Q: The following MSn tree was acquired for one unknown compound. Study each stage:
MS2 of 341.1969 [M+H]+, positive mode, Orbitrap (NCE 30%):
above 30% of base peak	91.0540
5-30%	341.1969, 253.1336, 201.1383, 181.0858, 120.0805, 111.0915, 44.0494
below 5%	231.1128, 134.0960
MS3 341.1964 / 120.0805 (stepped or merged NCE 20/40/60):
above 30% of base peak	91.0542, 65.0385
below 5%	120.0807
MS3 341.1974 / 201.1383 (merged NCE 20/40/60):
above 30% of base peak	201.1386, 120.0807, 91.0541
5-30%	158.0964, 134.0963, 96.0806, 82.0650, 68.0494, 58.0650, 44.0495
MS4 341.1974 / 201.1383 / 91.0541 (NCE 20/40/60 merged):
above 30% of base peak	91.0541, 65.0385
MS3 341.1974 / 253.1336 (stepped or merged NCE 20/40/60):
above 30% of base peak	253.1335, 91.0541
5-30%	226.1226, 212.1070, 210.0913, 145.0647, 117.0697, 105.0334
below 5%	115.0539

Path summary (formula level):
C19H25N4O2+, minus C11H15N3O2 gives C8H10N+
C19H25N4O2+, minus C6H8N2O2 gives C13H17N2+, minus C6H10N2 gives C7H7+
FORMULA: C19H24N4O2
SMILES: Cn1c(N2CC3CN(Cc4ccccc4)CC3C2)cc(=O)n(C)c1=O
